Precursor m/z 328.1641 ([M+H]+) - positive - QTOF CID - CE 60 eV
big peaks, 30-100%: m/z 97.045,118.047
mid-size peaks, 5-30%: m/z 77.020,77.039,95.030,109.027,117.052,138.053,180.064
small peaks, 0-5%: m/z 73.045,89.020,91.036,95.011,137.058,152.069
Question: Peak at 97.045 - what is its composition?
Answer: C6H6F+
Question: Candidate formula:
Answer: C16H20F3N3O
Question: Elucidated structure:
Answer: NC1c2ccccc2CC1NC(=O)N1CCC(C(F)(F)F)CC1
